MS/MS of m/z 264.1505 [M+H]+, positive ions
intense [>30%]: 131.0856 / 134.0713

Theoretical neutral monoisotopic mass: 263.1422. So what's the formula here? C17H17N3. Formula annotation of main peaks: 134.0713 C7H8N3+; 131.0856 C10H11+. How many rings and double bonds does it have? 11. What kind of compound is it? Benzenoids > Tetralins. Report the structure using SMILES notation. c1cccc2c1C(Nc1nc3ccccc3[nH]1)CCC2. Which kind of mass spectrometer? Orbitrap ID-X. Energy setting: NCE 30%.
